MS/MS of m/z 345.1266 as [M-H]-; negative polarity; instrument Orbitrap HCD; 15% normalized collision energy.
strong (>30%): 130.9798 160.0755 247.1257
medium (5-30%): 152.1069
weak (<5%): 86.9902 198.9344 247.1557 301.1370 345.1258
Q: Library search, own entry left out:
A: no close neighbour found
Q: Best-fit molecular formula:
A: C18H22N2O3S
Q: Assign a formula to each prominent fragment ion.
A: 160.0755 C10H10NO-, 152.1069 C9H14NO-, 130.9798 C4H3O3S-, 86.9902 C3H3OS-
Q: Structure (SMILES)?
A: Cc1ccc(N=C2SC(CC(=O)O)C(=O)N2C2CCCCC2)cc1
Q: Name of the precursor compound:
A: 2-[3-cyclohexyl-2-(4-methylphenyl)imino-4-oxo-1,3-thiazolidin-5-yl]acetic acid
